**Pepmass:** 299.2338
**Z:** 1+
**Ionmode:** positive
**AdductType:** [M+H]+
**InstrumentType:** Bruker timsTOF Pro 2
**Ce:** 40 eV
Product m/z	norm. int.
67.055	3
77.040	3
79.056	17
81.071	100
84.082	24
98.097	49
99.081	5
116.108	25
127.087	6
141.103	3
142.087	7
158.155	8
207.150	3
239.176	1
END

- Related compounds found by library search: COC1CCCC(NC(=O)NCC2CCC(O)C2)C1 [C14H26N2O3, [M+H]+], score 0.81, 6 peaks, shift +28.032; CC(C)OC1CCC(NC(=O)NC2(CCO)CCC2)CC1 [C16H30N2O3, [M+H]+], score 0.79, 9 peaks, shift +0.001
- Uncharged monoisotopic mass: 298.2256
- Possible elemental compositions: C16H30N2O3 (+3.0 ppm), C16H30F4 (-6.2 ppm), C11H28F2N6O (-9.2 ppm); 5 CHNOPSFCl formulas within 10 ppm
- Based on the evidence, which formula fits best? C16H30N2O3
- Fragmentation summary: 158.155 C9H20NO+; 142.087 C7H12NO2+; 127.087 C6H11N2O+; 116.108 C6H14NO+; 98.097 C6H12N+; 84.082 C5H10N+; 81.071 C6H9+; 79.056 C6H7+
- What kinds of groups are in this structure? methoxy, urea
- Structure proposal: COC1CCC(NC(=O)NC2CCC(OC(C)C)CC2)C1
